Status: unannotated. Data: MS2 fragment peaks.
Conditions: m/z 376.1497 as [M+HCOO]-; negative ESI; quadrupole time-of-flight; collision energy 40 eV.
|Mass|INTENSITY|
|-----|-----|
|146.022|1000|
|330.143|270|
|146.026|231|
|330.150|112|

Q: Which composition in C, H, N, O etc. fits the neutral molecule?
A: C15H20F3N3O2
Q: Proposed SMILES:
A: CC(C)(CNC(=O)c1ccc(C(F)(F)F)nc1)N1CCOCC1
